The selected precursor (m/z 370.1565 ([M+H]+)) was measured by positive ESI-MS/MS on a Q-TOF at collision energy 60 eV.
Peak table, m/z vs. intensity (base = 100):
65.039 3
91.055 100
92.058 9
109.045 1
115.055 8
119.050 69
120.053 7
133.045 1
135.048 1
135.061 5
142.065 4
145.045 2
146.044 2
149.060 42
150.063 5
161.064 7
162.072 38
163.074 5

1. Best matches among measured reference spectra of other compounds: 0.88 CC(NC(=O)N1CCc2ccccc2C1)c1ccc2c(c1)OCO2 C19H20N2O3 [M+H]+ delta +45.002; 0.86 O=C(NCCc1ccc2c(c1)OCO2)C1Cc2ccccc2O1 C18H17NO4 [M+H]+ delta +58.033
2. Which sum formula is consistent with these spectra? C20H20FN3O3
3. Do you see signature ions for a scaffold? 91.055 = benzyl/tropylium
4. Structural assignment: CC(NC(=O)NCCc1c[nH]c2ccc(F)cc12)c1ccc2c(c1)OCO2
5. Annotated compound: 1-[1-(1,3-dioxaindan-5-yl)ethyl]-3-[2-(5-fluoro-1H-indol-3-yl)ethyl]urea
